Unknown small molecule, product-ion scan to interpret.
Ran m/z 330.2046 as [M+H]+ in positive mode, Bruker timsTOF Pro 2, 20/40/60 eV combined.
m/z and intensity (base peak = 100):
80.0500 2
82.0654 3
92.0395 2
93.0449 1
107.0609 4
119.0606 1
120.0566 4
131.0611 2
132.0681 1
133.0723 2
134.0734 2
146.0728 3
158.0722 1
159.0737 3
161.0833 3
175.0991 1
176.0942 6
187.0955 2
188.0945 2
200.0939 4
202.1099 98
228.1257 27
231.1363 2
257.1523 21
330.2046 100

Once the [M+H]+ adduct is accounted for, M = 330.2046 - 1.0073 = 329.1973 Da.
Formula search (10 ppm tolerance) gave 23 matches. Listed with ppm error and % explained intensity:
C16H23N7O +2.8 ppm, 97%
C15H27N3O5 +6.8 ppm, 92%
C13H29F2N3O2S +7.5 ppm, 81%
C17H28FNO4 -8.8 ppm, 80%
Scoring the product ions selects C16H23N7O (mass error +2.8 ppm, RDBE 9).
How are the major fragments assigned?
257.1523 C13H17N6+, loss of C3H7NO
228.1257 C12H14N5+, loss of C4H10N2O
202.1099 C10H12N5+, loss of C6H12N2O
200.0939 C10H10N5+, loss of C6H14N2O
176.0942 C8H10N5+, loss of C8H14N2O
120.0566 C6H6N3+, loss of C10H18N4O
107.0609 C6H7N2+, loss of C10H17N5O
Cleaved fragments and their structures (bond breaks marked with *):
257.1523 *CN1CCN(c2ccc(-n3ccc(C)n3)nn2)CC1
228.1257 *CCN(CC*)c1ccc(-n2ccc(C)n2)nn1
176.0942 *N(*)c1ccc(-n2ccc(C)n2)nn1
The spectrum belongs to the C16H23N7O compound CCNC(=O)CN1CCN(c2ccc(-n3ccc(C)n3)nn2)CC1.
